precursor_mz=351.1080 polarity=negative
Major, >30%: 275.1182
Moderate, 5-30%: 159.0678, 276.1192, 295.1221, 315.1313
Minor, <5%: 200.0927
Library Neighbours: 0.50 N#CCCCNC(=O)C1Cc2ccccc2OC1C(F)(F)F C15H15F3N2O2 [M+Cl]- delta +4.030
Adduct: [M+Cl]-
Formula: C11H15F3N8
Smiles: FC(F)(F)Cn1nnnc1CN1CCCCC1c1nc[nH]n1
Instrument: Bruker timsTOF Pro 2
Collision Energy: 20/40 eV combined
